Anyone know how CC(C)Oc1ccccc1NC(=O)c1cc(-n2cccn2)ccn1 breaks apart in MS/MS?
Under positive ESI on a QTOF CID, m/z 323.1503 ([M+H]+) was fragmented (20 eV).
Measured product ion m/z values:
TALL (above 30% of base peak) at m/z 281.1041 [C15H13N4O2+], 263.0935 [C15H11N4O+].
MEDIUM (5-30%) at m/z 323.1508 [C18H19N4O2+], 172.0512 [C9H6N3O+], 144.0563 [C8H6N3+].
SHORT (below 5%) at m/z 305.1404 [C18H17N4O+].
CCS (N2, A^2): 176.4
